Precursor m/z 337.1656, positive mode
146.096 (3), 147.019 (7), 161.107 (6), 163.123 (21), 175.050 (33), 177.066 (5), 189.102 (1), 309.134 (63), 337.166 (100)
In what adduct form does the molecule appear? [M+H]+. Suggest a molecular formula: C19H20N4O2. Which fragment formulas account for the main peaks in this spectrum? 309.134 C17H17N4O2+, 175.050 C9H7N2O2+, 163.123 C10H15N2+, 161.107 C10H13N2+, 147.019 C7H3N2O2+. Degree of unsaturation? 12. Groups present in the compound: amide, pyridine, piperidine. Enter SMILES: n1ccccc1C1CCN(C(=O)c2cnc3onc(CC)c3c2)CC1. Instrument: Orbitrap ID-X. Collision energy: 20% (normalized).
